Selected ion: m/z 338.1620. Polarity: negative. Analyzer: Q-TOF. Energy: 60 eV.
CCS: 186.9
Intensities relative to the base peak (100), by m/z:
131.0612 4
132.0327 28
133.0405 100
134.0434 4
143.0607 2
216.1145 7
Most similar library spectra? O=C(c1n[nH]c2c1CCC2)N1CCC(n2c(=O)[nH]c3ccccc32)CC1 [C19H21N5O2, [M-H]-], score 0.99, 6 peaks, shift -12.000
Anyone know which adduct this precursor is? [M-H]-
Elemental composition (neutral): C18H21N5O2
Fragment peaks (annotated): 216.1145 C12H14N3O-; 133.0405 C7H5N2O-; 131.0612 C8H7N2-
What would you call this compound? 1-[1-(3-ethyl-1H-pyrazole-5-carbonyl)piperidin-4-yl]-2,3-dihydro-1H-1,3-benzodiazol-2-one
Structure, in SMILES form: CCc1cc(C(=O)N2CCC(n3c(=O)[nH]c4ccccc43)CC2)[nH]n1
